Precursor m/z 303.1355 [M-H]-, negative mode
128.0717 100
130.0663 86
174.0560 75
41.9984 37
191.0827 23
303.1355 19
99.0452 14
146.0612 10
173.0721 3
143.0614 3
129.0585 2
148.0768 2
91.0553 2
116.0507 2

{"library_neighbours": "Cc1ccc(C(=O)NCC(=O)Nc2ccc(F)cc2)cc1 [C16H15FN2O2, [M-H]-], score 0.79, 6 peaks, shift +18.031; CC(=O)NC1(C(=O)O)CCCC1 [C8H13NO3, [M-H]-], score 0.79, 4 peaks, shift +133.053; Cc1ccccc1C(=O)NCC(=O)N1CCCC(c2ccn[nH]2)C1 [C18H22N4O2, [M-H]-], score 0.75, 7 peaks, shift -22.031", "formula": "C16H20N2O4", "fragments": "191.0827 C10H11N2O2-; 174.0560 C10H8NO2-; 130.0663 C9H8N-; 128.0717 C6H10NO2-; 41.9984 CNO-", "diagnostic_ions": "41.9984 = cyanate", "smiles": "Cc1cccc(C(=O)NCC(=O)NCC2(C(=O)O)CCC2)c1", "instrument": "Orbitrap ID-X, MSn scans merged into one pseudo-MS2", "collision_energy": "merged NCE 20/30/40/60"}
